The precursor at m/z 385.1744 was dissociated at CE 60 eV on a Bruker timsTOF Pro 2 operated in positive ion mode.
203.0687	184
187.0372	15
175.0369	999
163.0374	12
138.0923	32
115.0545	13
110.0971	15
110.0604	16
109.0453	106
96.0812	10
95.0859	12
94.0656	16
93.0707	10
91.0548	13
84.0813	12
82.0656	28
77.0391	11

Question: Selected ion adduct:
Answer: [M+H]+
Question: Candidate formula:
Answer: C19H23F3N2O3
Question: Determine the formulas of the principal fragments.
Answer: 203.0687 C10H10F3O+
Question: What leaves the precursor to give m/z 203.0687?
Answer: C9H14N2O2
Question: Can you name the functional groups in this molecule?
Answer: amide, lactam, benzene ring, trifluoromethyl
Question: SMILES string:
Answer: C1CCC12NC(=O)CCC2NC(=O)C(C)(C)c1ccc(OC(F)(F)F)cc1
